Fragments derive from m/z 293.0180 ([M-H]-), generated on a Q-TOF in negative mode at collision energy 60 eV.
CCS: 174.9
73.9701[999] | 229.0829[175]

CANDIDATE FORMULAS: C10H12ClFN2O3S (+3.9 ppm), C10H7ClN6O3 (-5.2 ppm), C6H10F4N4OS2 (+7.0 ppm); 75 CHNOPSFCl formulas within 10 ppm
FORMULA: C10H12ClFN2O3S
SMILES: O=C(c1snc(O)c1Cl)N1CCOC(CCF)C1
